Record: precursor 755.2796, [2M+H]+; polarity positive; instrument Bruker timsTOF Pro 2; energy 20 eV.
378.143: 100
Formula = C19H18F3N3O2
